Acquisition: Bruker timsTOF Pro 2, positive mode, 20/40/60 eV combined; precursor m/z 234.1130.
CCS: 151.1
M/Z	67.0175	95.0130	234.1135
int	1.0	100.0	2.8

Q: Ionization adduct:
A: [M+H-H2O]+
Q: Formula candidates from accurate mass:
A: C13H17NO4 (+2.1 ppm), C10H18FNO5 (-2.4 ppm), C11H19F2NOS (+3.0 ppm), C14H13N5 (-3.2 ppm), C11H22FNS2 (-5.9 ppm); 9 CHNOPSFCl formulas within 10 ppm
Q: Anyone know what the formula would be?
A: C13H17NO4
Q: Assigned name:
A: 2-[(1S,2S)-2-(furan-2-amido)cyclohexyl]acetic acid
Q: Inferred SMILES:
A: O=C(O)CC1CCCCC1NC(=O)c1ccco1
